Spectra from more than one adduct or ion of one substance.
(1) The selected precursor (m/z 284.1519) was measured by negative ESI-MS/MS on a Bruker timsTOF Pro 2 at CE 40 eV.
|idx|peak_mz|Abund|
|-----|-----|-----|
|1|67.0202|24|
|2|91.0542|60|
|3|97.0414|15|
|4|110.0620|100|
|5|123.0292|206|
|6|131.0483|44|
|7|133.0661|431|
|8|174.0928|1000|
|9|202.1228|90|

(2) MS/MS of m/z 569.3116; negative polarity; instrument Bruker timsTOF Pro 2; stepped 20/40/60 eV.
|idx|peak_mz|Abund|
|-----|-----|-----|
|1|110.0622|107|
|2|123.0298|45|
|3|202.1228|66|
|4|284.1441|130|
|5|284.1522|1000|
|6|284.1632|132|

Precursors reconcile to 285.1592 from 284.1519 as [M-H]-, 285.1594 from 569.3116 as [2M-H]-.
- Formula: C15H19N5O
- Product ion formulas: from the [2M-H]- precursor, 284.1522 C15H18N5O-, 202.1228 C13H16NO-, 123.0298 C4H3N4O-, 110.0622 C6H8NO-
- What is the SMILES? Cc1ccc(C2CCCN2C(=O)CCc2nn[nH]n2)cc1
